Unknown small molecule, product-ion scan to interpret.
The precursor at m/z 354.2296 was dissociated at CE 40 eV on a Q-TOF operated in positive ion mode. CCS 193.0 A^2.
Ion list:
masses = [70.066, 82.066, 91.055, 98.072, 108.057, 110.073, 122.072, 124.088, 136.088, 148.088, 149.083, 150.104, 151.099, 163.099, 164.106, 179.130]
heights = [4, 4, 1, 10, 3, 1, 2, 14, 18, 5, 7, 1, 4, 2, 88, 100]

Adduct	[M+H]+
Formula	C20H27N5O
Smiles	Cc1cc(N2CCN(CC(=O)N(Cc3ccccc3)C3CC3)CC2)n[nH]1
